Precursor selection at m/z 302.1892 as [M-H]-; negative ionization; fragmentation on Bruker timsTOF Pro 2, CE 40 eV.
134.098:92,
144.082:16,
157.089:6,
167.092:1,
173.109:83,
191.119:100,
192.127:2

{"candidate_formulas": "C14H26FN3O3 (+2.2 ppm), C17H25N3O2 (+5.9 ppm), C12H26ClN7 (+8.8 ppm); 11 CHNOPSFCl formulas within 10 ppm", "formula": "C17H25N3O2", "smiles": "Cc1cc(C)c(NC(=O)CNC(=O)NC2CCCC2)c(C)c1", "name": "2-[(cyclopentylcarbamoyl)amino]-N-(2,4,6-trimethylphenyl)acetamide"}
